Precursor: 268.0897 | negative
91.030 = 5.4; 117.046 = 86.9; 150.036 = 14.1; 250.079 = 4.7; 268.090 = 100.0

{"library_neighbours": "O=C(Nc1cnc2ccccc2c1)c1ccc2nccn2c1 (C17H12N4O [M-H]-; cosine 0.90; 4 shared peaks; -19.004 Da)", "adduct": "[M-H]-", "neutral_mass": "269.0964", "formula": "C15H12FN3O", "fragments": "250.079 C15H9FN3-; 150.036 C8H5FNO-; 117.046 C7H5N2-", "smiles": "Cc1cc(F)ccc1NC(=O)c1ccc2nccn2c1", "instrument": "Bruker timsTOF Pro 2", "collision_energy": "20/40/60 eV combined", "ccs": "171.3"}
